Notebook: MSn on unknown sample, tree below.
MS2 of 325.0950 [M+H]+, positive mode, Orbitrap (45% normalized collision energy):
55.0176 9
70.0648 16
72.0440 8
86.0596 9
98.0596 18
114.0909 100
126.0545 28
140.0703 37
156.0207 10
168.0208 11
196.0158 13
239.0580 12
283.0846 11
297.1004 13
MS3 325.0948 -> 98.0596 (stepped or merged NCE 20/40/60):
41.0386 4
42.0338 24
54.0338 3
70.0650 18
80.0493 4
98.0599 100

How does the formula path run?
C15H18ClN2O4+ -(C10H10ClNO3)-> C5H8NO+
Molecular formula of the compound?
C15H17ClN2O4
Identify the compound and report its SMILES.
COc1ccc(N2C(=O)CC(N3CCOCC3)C2=O)cc1Cl
